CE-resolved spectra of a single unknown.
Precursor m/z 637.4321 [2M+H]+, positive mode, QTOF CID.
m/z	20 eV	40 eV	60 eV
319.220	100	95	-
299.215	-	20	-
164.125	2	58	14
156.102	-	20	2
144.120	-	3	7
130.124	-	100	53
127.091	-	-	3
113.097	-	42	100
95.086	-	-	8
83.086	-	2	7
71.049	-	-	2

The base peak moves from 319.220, C16H29F2N2O2+, at the lowest energy to 113.097, C7H13O+, at the highest.
Elemental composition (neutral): C16H28F2N2O2. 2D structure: CC1COCCC1CNC(=O)NC(C)C1CCC(F)(F)CC1.
